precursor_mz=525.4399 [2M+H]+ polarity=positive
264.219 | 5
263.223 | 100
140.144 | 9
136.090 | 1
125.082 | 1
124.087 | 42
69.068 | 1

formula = C15H26N4
precursor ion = C30H53N8+
rdbe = 5
groups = secondary amine
smiles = CC1CC(C)(C)CC1NCCc1nnc2n1CCC2
instrument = Bruker timsTOF Pro 2
collision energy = stepped 20/40/60 eV
ccs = 237.3
